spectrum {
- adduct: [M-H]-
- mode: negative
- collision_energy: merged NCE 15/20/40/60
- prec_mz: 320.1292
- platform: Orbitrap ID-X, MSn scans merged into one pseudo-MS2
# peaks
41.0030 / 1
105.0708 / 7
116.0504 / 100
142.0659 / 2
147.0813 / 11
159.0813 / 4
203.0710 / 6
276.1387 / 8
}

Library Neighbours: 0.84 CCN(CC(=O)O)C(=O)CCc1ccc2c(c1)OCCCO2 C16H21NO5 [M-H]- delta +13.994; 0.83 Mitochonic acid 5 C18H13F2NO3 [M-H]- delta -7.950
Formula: C20H19NO3
Fragments: 276.1387 C19H18NO-, 203.0710 C12H11O3-, 147.0813 C10H11O-, 116.0504 C8H6N-, 105.0708 C8H9-
Groups: carboxylic acid, ketone, benzene ring, indole
Smiles: Cc1ccc(C(=O)CC(C(=O)O)c2c[nH]c3ccccc23)c(C)c1
Name: Auxinole
